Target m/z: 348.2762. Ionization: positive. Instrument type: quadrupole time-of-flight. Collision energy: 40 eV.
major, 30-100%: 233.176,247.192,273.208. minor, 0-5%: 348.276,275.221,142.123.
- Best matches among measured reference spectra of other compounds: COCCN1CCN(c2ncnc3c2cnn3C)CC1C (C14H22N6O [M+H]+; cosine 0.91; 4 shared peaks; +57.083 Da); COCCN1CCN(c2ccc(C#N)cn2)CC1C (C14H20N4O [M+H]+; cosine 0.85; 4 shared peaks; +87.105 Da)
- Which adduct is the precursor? [M+H]+
- Suggest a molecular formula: C19H33N5O
- Assign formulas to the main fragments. 275.221 C16H27N4+, 273.208 C16H25N4+, 247.192 C14H23N4+, 233.176 C13H21N4+, 142.123 C8H16NO+
- Functional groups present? methoxy, tertiary amine, piperidine, piperazine, pyrimidine
- Enter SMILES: COCCN1CCN(c2nccc(N3CCCC(C)(C)C3)n2)CC1C
